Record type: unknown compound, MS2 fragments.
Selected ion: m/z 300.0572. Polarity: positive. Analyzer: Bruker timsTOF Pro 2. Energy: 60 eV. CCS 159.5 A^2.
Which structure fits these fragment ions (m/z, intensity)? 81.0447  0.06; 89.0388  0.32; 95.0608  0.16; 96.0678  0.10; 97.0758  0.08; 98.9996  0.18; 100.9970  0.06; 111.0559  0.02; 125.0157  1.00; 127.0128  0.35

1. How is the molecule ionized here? [M+H]+
2. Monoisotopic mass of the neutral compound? 299.0495
3. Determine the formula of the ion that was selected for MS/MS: C12H15ClN3O2S+
4. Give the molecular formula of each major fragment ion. 125.0157 C7H6Cl+; 97.0758 C5H9N2+; 96.0678 C5H8N2+; 95.0608 C5H7N2+; 89.0388 C7H5+
5. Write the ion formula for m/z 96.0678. C5H8N2+
6. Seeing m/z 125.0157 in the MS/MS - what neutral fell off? C5H9N3O2S
7. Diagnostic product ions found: 125.0157 = chlorobenzyl
8. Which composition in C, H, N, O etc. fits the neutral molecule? C12H14ClN3O2S
9. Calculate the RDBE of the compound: 7
10. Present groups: sulfonamide, benzene ring, pyrazole, aryl chloride
11. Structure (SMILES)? Cc1nn(C)cc1S(=O)(=O)NCc1ccccc1Cl
